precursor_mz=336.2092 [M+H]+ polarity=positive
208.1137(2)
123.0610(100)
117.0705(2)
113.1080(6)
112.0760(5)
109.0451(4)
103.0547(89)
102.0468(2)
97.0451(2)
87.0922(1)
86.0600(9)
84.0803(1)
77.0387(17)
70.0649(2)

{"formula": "C18H26FN3O2", "rdbe": "7", "smiles": "CC(=O)N1CCN(CCNC(=O)CC(C)c2ccccc2F)CC1", "name": "N-[2-(4-acetylpiperazin-1-yl)ethyl]-3-(2-fluorophenyl)butanamide", "instrument": "Bruker timsTOF Pro 2", "collision_energy": "60 eV", "ccs": "177.9"}
